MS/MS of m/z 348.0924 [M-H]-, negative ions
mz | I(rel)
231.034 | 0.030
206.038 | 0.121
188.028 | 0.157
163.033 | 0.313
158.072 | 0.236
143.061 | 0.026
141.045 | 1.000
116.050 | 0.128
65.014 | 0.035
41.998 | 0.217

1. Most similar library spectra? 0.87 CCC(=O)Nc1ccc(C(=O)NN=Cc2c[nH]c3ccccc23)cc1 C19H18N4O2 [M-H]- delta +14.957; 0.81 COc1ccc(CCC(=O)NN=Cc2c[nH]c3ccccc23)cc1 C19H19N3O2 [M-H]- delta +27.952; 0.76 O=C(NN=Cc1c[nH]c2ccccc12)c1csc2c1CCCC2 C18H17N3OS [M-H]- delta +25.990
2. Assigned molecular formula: C18H15N5OS
3. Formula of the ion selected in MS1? C18H14N5OS-
4. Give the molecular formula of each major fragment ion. 206.038 C9H8N3OS-; 188.028 C9H6N3S-; 163.033 C8H7N2S-; 158.072 C9H8N3-; 141.045 C9H5N2-; 116.050 C8H6N-; 65.014 C3HN2-; 41.998 CNO-
5. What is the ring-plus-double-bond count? 14
6. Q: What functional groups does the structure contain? amide, benzene ring, indole, thiophene, pyrazole
7. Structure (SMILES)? Cc1ccc(-c2cc(C(=O)NN=Cc3c[nH]c4ccccc34)n[nH]2)s1
8. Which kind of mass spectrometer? Orbitrap ID-X
9. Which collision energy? 45% (normalized)
